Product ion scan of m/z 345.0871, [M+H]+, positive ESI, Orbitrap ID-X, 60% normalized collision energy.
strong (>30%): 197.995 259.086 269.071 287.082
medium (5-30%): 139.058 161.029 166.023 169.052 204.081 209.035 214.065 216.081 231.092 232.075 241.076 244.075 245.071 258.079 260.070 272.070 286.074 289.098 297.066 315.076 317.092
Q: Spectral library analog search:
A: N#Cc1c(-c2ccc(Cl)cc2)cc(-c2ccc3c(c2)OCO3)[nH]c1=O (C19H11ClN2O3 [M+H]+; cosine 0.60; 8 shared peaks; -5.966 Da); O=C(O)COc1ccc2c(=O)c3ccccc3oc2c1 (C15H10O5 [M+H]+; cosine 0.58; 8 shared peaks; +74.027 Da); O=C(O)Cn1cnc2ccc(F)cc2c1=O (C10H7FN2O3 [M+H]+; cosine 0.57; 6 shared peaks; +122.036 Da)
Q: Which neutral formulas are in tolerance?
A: C20H12N2O4 (+0.3 ppm), C12H19ClF6S (-0.6 ppm), C13H22Cl2O6 (+1.4 ppm), C8H18ClF4N4O2P (+1.8 ppm); 57 CHNOPSFCl formulas within 5 ppm
Q: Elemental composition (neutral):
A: C20H12N2O4
Q: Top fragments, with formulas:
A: 287.082 C18H11N2O2+, 269.071 C18H9N2O+, 260.070 C17H10NO2+, 259.086 C17H11N2O+, 258.079 C17H10N2O+, 244.075 C17H10NO+, 241.076 C17H9N2+, 209.035 C12H5N2O2+
Q: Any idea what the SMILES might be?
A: N#Cc1c(-c2ccc3c(c2)OCO3)c2c([nH]c1=O)-c1ccccc1OC2
